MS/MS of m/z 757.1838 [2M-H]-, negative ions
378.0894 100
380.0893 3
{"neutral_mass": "379.0950", "formula": "C15H17N5O5S", "rdbe": "10", "instrument": "Bruker timsTOF Pro 2", "collision_energy": "40 eV", "ccs": "274.8"}
